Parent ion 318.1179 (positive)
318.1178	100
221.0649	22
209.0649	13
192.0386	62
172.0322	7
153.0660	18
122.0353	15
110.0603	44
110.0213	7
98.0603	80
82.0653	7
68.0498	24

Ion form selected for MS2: [M+H]+. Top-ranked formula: C12H14F3N5O2. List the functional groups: urea; pyrazole; trifluoromethyl. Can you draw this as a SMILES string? c1(CNC(=O)Nc2cnn(CC(F)(F)F)c2)c(C)noc1C. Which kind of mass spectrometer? Bruker timsTOF Pro 2. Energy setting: stepped 20/40/60 eV. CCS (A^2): 170.7.
